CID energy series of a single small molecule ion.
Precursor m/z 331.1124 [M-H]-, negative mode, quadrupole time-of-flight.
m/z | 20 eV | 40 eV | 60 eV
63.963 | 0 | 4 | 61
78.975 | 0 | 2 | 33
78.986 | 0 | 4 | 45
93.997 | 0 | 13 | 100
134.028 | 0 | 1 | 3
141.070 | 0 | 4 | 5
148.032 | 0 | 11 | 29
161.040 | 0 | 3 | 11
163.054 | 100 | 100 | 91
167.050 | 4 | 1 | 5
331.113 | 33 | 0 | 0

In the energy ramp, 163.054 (C5H11N2O2S-) starts as the base peak and 93.997 (CH4NO2S-) ends as it.
{"formula": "C17H20N2O3S", "smiles": "c1cc(CC(=O)N2CCC(NS(C)(=O)=O)C2)c2ccccc2c1"}
